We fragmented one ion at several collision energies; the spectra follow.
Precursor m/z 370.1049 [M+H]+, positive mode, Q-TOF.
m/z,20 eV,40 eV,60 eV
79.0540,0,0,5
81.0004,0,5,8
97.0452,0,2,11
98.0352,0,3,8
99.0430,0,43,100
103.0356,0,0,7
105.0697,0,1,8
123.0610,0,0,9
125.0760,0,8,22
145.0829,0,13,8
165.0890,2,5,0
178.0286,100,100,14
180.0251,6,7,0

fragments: 145.0829 C8H11F2+, 125.0760 C8H10F+, 97.0452 C6H6F+
formula: C13H18F3N3O4S
smiles: CS(=O)(=O)Cc1noc(NC(=O)CC2CCC(C(F)(F)F)CC2)n1
name: N-[3-(methanesulfonylmethyl)-1,2,4-oxadiazol-5-yl]-2-[4-(trifluoromethyl)cyclohexyl]acetamide
